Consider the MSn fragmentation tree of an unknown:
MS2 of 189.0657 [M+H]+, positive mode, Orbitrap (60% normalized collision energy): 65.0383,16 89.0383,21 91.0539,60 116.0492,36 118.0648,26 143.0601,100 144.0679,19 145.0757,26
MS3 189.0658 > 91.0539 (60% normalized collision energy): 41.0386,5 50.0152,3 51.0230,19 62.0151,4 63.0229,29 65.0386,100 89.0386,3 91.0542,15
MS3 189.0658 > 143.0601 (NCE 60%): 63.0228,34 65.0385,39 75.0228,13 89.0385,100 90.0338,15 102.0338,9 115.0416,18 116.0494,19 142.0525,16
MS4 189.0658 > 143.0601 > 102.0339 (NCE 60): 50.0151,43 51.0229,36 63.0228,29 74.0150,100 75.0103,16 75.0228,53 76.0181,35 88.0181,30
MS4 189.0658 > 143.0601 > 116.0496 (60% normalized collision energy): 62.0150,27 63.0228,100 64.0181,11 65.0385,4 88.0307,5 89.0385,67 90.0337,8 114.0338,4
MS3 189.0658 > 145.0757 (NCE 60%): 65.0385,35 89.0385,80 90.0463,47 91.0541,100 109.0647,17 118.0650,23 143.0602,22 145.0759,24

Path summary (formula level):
C10H9N2O2+ -(CH2O2)-> C9H7N2+ -(C2H3N)-> C7H4N+
C10H9N2O2+ -(CH2O2)-> C9H7N2+ -(CHN)-> C8H6N+
C10H9N2O2+ -(CO2)-> C9H9N2+
Formula: C10H8N2O2
Smiles: Cc1cc2nccnc2cc1C(=O)O
